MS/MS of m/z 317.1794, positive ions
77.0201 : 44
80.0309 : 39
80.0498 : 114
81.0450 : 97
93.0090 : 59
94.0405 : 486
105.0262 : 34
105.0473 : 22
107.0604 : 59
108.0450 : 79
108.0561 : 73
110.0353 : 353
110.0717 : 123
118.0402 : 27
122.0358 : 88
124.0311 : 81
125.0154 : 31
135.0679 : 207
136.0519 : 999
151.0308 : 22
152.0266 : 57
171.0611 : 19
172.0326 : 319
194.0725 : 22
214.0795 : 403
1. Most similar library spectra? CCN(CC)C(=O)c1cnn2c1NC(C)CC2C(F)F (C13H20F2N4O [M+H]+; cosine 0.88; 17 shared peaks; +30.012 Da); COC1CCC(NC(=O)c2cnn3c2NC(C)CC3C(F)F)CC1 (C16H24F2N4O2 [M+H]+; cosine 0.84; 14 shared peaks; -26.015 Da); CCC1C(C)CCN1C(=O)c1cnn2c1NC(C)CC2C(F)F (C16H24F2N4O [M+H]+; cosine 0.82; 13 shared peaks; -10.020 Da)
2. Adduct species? [M+H]+
3. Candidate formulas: C16H26ClFN2O (+1.1 ppm), C14H22F2N4O2 (+3.3 ppm), C9H20F4N8 (-8.2 ppm); 22 CHNOPSFCl formulas within 10 ppm
4. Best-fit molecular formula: C14H22F2N4O2
5. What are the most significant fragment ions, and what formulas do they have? 214.0795 C9H10F2N3O+, 172.0326 C6H4F2N3O+, 110.0717 C5H8N3+, 110.0353 C4H4N3O+, 80.0498 C5H6N+
6. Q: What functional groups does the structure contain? amide; alcohol; pyrazole
7. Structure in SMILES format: CC1CC(C(F)F)n2ncc(C(=O)NC(CO)C(C)C)c2N1
8. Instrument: Bruker timsTOF Pro 2
9. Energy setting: 60 eV
10. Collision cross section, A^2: 175.7
